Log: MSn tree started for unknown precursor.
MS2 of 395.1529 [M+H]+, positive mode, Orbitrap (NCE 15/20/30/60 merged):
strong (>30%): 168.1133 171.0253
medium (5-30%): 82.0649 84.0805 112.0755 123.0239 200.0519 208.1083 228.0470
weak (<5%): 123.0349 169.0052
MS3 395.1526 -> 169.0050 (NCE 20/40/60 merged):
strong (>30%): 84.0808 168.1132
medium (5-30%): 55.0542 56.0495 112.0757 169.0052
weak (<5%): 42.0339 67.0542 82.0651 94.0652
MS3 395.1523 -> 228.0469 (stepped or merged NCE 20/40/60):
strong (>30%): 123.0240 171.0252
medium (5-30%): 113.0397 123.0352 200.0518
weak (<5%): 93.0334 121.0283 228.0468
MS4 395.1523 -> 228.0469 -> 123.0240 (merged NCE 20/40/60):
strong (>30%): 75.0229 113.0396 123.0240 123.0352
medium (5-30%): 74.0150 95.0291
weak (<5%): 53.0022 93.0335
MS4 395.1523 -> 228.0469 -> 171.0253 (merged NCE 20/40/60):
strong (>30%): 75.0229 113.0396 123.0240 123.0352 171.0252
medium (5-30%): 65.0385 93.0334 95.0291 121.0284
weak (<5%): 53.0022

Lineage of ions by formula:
C18H21F2N4O4+ -(C8H13N3O)-> C10H8F2NO3+ -(C3H4FNO2)-> C7H4FO+
C18H21F2N4O4+ -(C8H13N3O)-> C10H8F2NO3+ -(C2H3NO)-> C8H5F2O2+
1. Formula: C18H20F2N4O4
2. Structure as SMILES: Cc1noc(C2CCN(C(=O)CNC(=O)c3ccccc3OC(F)F)CC2)n1
